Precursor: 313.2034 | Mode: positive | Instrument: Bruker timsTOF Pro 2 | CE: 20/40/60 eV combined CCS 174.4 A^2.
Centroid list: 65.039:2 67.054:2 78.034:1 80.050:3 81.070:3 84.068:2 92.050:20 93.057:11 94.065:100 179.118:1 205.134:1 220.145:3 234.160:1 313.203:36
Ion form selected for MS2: [M+H]+. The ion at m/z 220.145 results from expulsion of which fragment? C6H7N. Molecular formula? C18H24N4O. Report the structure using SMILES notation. N#CC1(C(=O)N2CCN(Cc3cccnc3)CC2)CCCCC1.
